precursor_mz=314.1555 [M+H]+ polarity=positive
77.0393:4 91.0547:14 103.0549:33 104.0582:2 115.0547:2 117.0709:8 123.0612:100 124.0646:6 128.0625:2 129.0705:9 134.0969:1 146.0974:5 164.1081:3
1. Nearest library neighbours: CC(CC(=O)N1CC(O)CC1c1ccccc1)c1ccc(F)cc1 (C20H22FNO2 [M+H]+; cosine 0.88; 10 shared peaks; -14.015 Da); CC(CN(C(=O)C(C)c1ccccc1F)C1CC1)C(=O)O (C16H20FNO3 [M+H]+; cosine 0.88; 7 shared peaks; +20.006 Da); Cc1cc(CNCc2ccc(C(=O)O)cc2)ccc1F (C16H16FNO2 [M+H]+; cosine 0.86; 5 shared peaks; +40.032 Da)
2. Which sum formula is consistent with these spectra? C19H20FNO2
3. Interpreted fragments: 123.0612 C8H8F+; 91.0547 C7H7+
4. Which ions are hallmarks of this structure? 91.0547 = benzyl/tropylium
5. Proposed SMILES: CC(C(=O)N1CC(CO)(c2ccccc2)C1)c1ccccc1F
6. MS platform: Bruker timsTOF Pro 2
7. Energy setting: 40 eV
8. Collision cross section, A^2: 172.4
